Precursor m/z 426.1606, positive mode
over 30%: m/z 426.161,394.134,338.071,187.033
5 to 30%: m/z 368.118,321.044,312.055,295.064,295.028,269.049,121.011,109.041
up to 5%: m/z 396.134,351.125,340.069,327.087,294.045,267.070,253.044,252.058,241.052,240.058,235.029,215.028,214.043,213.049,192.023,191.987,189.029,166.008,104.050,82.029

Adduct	[M+H]+
Neutral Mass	425.1522
Formula	C21H23N5O3S
Fragments	394.134 C20H20N5O2S+; 338.071 C16H12N5O2S+; 295.028 C14H7N4O2S+
Neutral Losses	CH4O (methanol) to 394.134
Smiles	CCCCn1c(=O)[nH]c(=O)c2c1nc(-c1csc(-c3ccccc3)n1)n2CCOC
Instrument	Bruker timsTOF Pro 2
Collision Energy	stepped 20/40/60 eV
Ccs	203.4
